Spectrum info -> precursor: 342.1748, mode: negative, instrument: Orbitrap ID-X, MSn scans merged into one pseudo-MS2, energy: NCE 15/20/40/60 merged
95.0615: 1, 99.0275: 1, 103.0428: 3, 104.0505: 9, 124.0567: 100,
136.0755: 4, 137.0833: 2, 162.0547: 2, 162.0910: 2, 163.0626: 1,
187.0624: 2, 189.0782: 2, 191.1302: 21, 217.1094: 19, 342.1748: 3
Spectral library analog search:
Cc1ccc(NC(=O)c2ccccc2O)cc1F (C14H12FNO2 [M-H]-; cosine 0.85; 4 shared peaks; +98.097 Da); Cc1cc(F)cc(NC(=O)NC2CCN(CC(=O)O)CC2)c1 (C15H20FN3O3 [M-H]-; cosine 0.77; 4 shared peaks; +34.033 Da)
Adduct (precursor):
[M-H]-
Q: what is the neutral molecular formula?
C18H22FN5O
Precursor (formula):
C18H21FN5O-
Inferred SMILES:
Cc1ccc(NC(=O)Nc2c(C)nc(N3CCCC3)nc2C)cc1F
